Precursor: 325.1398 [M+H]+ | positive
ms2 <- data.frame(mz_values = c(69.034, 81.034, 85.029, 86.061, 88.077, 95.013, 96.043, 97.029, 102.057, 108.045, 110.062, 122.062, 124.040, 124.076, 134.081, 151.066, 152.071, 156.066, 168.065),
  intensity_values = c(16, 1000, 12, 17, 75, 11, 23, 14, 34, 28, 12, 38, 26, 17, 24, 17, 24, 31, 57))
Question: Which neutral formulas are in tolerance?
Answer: C15H20N2O6 (+1.2 ppm), C18H25ClOS (+3.3 ppm), C9H21F4N4O2P (-4.0 ppm), C9H21N6O5P (+4.4 ppm), C15H23ClF2O3 (+6.6 ppm); 49 CHNOPSFCl formulas within 10 ppm
Question: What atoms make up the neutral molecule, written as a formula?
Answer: C15H20N2O6
Question: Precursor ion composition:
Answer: C15H21N2O6+
Question: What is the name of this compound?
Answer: 2-(1-{1-[(furan-2-yl)methyl]-5-oxopyrrolidin-3-yl}-N-(2-methoxyethyl)formamido)acetic acid
Question: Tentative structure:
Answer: COCCN(CC(=O)O)C(=O)C1CC(=O)N(Cc2ccco2)C1
Question: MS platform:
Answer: Bruker timsTOF Pro 2
Question: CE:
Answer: 60 eV
Question: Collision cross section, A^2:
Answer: 172.0
